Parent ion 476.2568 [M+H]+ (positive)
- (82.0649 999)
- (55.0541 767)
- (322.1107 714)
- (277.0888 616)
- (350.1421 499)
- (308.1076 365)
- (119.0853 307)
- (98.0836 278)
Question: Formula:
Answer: C26H30FN7O
Question: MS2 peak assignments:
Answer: 350.1421 C19H17FN5O+, 322.1107 C17H13FN5O+, 277.0888 C16H10FN4+, 82.0649 C5H8N+, 55.0541 C4H7+
Question: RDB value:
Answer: 15
Question: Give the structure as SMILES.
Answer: COc1cc2c(-c3cnn4cc(N5CCC(N6CCN(C)CC6)CC5)cnc34)ccnc2cc1F
Question: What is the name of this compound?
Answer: ALK2-IN-4
Question: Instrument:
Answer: Orbitrap ID-X
Question: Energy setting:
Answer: NCE 60
